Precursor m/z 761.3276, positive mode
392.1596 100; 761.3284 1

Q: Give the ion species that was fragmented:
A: [2M+Na]+
Q: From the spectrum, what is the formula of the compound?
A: C20H23N3O4
Q: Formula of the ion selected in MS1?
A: C40H46N6NaO8+
Q: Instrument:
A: Bruker timsTOF Pro 2
Q: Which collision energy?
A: stepped 20/40/60 eV
Q: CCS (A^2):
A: 266.8
